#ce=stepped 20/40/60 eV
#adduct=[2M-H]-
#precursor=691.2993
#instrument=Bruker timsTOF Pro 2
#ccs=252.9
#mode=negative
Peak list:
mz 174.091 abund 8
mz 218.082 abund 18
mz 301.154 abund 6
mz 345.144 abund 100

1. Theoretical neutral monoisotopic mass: 346.1529
2. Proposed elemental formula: C18H22N2O5
3. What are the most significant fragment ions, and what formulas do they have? 345.144 C18H21N2O5-; 301.154 C17H21N2O3-; 174.091 C11H12NO-
4. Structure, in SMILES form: COCCn1cc(C(=O)N2CCOC(CC(=O)O)C2)c2ccccc21
5. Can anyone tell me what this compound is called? 2-{4-[1-(2-methoxyethyl)-1H-indole-3-carbonyl]morpholin-2-yl}acetic acid
